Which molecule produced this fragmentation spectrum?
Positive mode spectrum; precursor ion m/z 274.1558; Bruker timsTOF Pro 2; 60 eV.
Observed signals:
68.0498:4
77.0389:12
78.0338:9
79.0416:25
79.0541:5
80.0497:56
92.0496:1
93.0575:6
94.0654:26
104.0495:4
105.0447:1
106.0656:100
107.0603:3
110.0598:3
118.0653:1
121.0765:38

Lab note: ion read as [M+H]+, so M = 274.1558 - 1.0073 = 273.1485 Da.
Exam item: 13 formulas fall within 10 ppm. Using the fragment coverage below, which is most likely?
C8H19N9S +0.4 ppm, 99%
C15H19N3O2 +2.9 ppm, 100%
C8H16FN9O +8.6 ppm, 100%
Equal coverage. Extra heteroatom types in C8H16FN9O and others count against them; C15H19N3O2 stands (+2.9 ppm, RDBE 8).
Main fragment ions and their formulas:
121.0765 C7H9N2+, loss of C8H11NO2
106.0656 C7H8N+, loss of C8H12N2O2
94.0654 C6H8N+, loss of C9H12N2O2
80.0497 C5H6N+, loss of C10H14N2O2
79.0416 C5H5N+, loss of C10H15N2O2
78.0338 C5H4N+, loss of C10H16N2O2
77.0389 C6H5+, loss of C9H15N3O2
Taken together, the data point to Cc1noc(C)c1CC(=O)N(C)C(C)c1ccncc1 (C15H19N3O2).
